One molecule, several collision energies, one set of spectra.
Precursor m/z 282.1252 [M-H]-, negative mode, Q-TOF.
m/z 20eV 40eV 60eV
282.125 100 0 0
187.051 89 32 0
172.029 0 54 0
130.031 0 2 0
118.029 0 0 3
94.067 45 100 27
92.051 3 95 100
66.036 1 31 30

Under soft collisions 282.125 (C16H16N3O2-) leads; under hard collisions 92.051 (C6H6N-) leads.
Interpreted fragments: 187.051 C10H7N2O2-, 172.029 C9H4N2O2-, 94.067 C6H8N-, 92.051 C6H6N-, 66.036 C4H4N-. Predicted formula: C16H17N3O2. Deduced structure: CN1Cc2c(NC(=O)C3(C#N)CCCC3)cccc2C1=O.
